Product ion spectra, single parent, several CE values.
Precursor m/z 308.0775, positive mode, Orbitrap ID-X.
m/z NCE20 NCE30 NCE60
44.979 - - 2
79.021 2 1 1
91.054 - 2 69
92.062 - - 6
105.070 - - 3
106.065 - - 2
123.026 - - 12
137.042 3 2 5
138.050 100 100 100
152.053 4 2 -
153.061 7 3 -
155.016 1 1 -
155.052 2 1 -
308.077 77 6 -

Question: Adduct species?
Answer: [M+H]+
Question: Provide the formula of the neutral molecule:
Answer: C15H17NO2S2
Question: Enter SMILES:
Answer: O=S(=O)(N=S(C)c1ccc(C)cc1)c1ccc(C)cc1
